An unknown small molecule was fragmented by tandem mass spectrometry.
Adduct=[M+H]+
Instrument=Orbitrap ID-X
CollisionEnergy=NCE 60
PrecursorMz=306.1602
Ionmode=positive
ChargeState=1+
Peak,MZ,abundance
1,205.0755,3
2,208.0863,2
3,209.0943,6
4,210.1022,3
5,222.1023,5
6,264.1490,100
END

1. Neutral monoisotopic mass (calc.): 305.1528
2. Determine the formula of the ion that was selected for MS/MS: C19H20N3O+
3. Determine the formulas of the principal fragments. 264.1490 C17H18N3+, 222.1023 C14H12N3+, 209.0943 C13H11N3+
4. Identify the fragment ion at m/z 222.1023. C14H12N3+
5. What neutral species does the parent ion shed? C2H2O (ketene) to 264.1490
6. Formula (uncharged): C19H19N3O
7. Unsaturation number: 12
8. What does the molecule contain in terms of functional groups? amide, nitrile, benzene ring, pyridine
9. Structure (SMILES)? CC(=O)Nc1nc2c(c(-c3ccccc3)c1C#N)CCCCC2
10. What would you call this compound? N-(3-cyano-4-phenyl-6,7,8,9-tetrahydro-5H-cyclohepta[b]pyridin-2-yl)acetamide
